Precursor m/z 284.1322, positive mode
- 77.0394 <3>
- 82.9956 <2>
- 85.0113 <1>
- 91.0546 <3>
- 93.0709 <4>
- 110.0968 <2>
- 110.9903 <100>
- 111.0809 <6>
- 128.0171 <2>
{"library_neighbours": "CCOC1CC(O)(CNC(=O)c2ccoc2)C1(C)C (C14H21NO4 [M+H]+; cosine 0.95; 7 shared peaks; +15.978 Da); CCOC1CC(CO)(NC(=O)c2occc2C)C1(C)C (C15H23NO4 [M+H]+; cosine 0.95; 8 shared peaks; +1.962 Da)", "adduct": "[M+H]+", "neutral_mass": "283.1242", "candidate_formulas": "C9H16F3N5O2 (-2.4 ppm), C14H21NO3S (+2.5 ppm), C15H14FN5 (+5.7 ppm), C12H18FN5S (-6.3 ppm); 18 CHNOPSFCl formulas within 10 ppm", "formula": "C14H21NO3S", "rdbe": "5", "smiles": "CCOC1CC(O)(CNC(=O)c2cccs2)C1(C)C", "instrument": "Bruker timsTOF Pro 2", "collision_energy": "40 eV", "ccs": "165.2"}
